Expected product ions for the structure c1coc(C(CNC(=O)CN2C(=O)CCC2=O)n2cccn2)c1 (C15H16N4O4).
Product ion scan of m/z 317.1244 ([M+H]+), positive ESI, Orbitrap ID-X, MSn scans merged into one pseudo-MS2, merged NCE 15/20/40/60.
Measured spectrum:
249.0870 / 100 <C12H13N2O4+>
112.0391 / 66 <C5H6NO2+>
84.0442 / 48 <C4H6NO+>
110.0599 / 28 <C6H8NO+>
140.0341 / 27 <C6H6NO3+>
82.0650 / 13 <C5H8N+>
231.0766 / 11 <C12H11N2O3+>
56.0494 / 10 <C3H6N+>
55.0178 / 9 <C3H3O+>
41.0386 / 8 <C3H5+>
132.0443 / 7 <C8H6NO+>
67.0541 / 7 <C5H7+>
